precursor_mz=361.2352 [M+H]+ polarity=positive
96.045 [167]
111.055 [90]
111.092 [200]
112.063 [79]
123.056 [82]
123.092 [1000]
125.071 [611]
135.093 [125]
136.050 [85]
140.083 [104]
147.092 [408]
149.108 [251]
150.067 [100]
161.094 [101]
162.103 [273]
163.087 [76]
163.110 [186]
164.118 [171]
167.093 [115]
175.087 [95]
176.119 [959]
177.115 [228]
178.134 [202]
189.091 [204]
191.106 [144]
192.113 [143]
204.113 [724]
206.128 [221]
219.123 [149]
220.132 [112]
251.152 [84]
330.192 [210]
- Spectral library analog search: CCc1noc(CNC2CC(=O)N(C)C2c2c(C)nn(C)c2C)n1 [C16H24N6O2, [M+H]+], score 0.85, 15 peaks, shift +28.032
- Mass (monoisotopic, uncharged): 360.2274
- Candidate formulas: C18H28N6O2 (+1.5 ppm), C17H33ClN4O2 (-3.6 ppm), C26H29F (+7.2 ppm), C23H28N4 (-9.6 ppm); 30 CHNOPSFCl formulas within 10 ppm
- Neutral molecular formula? C18H28N6O2
- Identify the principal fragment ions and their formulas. 204.113 C11H14N3O+, 176.119 C10H14N3+, 147.092 C9H11N2+, 125.071 C6H9N2O+, 123.092 C7H11N2+
- What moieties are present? lactam; secondary amine; pyrazole
- Putative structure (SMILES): Cc1nn(C)c(C)c1C1C(NCc2noc(C(C)(C)C)n2)CC(=O)N1C
- Instrument: Bruker timsTOF Pro 2
- Collision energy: 40 eV
- CCS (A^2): 190.0
